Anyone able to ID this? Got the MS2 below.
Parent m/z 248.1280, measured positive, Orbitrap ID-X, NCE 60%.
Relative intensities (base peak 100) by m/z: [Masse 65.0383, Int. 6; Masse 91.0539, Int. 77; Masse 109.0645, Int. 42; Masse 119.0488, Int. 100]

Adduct [M+H]+ -> M = 248.1280 - 1.0073 = 247.1207 Da
5 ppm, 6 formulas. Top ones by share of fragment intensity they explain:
C14H17NO3 -0.5 ppm, 100%
C7H17N7OS -3.3 ppm, 55%
C8H18N5O2P +3.7 ppm, 55%
Assigning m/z 119.0488 as C8H7O+ works for C14H17NO3; the same peak has no subformula in C7H17N7OS.
With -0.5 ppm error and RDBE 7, C14H17NO3 fits the fragments better than the alternatives.
Formulas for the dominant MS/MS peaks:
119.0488 C8H7O+, loss of C6H11NO2
91.0539 C7H7+, loss of C7H11NO3
65.0383 C5H5+, loss of C9H13NO3
The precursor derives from 1-(4-methylbenzoyl)piperidine-3-carboxylic acid (C14H17NO3), SMILES Cc1ccc(C(=O)N2CCCC(C(=O)O)C2)cc1.
